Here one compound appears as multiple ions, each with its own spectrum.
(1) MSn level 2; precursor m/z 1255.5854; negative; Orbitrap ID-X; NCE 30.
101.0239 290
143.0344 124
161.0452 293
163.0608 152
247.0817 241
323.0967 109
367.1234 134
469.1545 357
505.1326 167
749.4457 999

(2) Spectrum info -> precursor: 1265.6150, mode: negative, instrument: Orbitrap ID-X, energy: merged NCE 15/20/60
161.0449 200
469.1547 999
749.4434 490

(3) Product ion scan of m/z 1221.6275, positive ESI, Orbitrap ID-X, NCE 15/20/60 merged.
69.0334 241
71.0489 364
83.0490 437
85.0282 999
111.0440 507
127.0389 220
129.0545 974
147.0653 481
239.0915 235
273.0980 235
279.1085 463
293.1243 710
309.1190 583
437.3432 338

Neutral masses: 1220.6160 from 1255.5854 as [M+Cl]-; 1220.6168 from 1265.6150 as [M+HCOO]-; 1220.6202 from 1221.6275 as [M+H]+.
formula	C59H96O26
fragments	from the [M+HCOO]- precursor, 469.1547 C18H29O14-, 161.0449 C6H9O5-
smiles	C=C(C)C1CCC2(C(=O)OC3OC(COC4OC(CO)C(OC5OC(C)C(O)C(O)C5O)C(O)C4O)C(O)C(O)C3O)CCC3(C)C(CCC4C5(C)CCC(OC6OCC(O)C(O)C6OC6OC(C)C(O)C(O)C6O)C(C)(CO)C5CCC43C)C12
name	Anemoside B4
main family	Ranunculaceae
